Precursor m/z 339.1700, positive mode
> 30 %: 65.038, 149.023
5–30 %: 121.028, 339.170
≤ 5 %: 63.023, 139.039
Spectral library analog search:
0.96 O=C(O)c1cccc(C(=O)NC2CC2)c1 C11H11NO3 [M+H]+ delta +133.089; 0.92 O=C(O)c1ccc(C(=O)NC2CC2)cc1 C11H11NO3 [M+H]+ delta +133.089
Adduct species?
[M+H]+
Which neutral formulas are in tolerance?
C17H26ClF3O (+0.9 ppm), C20H22N2O3 (-0.9 ppm), C13H22N8OS (-3.0 ppm); 21 CHNOPSFCl formulas within 5 ppm
What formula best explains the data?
C20H22N2O3
Peak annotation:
149.023 C8H5O3+, 121.028 C7H5O2+, 65.038 C5H5+
Equivalents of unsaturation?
11
SMILES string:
c1cc2c(cc1C(=O)N1CCN(c3c(C)cccc3C)CC1)OCO2
Instrument:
Orbitrap ID-X, MSn scans merged into one pseudo-MS2
CE:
stepped or merged NCE 20/30/40/60
